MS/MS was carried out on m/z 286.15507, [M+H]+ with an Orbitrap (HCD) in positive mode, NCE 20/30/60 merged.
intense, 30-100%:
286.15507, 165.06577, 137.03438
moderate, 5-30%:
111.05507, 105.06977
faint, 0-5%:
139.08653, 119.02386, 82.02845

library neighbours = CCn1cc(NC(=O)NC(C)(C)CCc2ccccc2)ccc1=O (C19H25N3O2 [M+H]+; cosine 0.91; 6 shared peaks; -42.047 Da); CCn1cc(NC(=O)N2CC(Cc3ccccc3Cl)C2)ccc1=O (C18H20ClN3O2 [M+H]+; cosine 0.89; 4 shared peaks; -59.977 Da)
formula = C16H19N3O2
precursor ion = C16H20N3O2+
name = 3-(1-ethyl-6-oxo-1,6-dihydropyridin-3-yl)-1-[(1S)-1-phenylethyl]urea
smiles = c1cc(=O)n(CC)cc1NC(=O)NC(C)c1ccccc1
